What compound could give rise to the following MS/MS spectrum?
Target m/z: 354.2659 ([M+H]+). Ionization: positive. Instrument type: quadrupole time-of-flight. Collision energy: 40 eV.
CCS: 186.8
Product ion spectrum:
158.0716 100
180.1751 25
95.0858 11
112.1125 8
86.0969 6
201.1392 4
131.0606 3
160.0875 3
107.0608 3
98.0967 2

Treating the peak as [M+H]+ leaves a neutral of 354.2659 - 1.0073 = 353.2586 Da.
Formula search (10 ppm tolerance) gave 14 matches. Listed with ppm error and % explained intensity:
C18H32FN5O -1.3 ppm, 33%
C21H31N5 +1.9 ppm, 100%
C20H36ClN3 -3.3 ppm, 33%
C18H35N5S -7.6 ppm, 33%
The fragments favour C21H31N5 (+1.9 ppm; RDBE 9).
Assigned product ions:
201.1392 C13H17N2+, loss of C8H15N3
180.1751 C12H22N+, loss of C9H10N4
158.0716 C9H8N3+, loss of C12H24N2
112.1125 C7H14N+, loss of C14H18N4
95.0858 C7H11+, loss of C14H21N5
86.0969 C5H12N+, loss of C16H20N4
Pieces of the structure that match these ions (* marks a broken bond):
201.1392 *C(NCC1(*)CCCCC1)c1cccnc1
180.1751 *CC1(N2CCCCC2)CCCCC1
158.0716 *C(c1cccnc1)c1ncc[nH]1
112.1125 *NCC1(*)CCCCC1
Note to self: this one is C1CCN(C2(CNC(c3cccnc3)c3ncc[nH]3)CCCCC2)CC1, C21H31N5.
